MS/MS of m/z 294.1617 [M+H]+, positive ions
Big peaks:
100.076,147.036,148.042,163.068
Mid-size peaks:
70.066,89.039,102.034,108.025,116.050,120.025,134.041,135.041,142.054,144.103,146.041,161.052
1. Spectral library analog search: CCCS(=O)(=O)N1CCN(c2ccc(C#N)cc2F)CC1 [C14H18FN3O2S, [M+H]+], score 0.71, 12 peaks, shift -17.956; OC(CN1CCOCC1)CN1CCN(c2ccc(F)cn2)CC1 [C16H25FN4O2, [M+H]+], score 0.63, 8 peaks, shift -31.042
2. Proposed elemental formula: C15H20FN3O2
3. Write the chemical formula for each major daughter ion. 163.068 C9H8FN2+, 147.036 C8H4FN2+, 134.041 C8H5FN+, 102.034 C7H4N+, 100.076 C5H10NO+
4. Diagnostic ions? 100.076 = methylene-morpholinium
5. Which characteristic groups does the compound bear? alcohol, tertiary amine, aniline nitrogen, nitrile, benzene ring, morpholine, aryl fluoride
6. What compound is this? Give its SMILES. CN(CC(O)CN1CCOCC1)c1ccc(C#N)cc1F
7. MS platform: Bruker timsTOF Pro 2
8. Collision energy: 60 eV
9. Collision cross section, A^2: 169.0
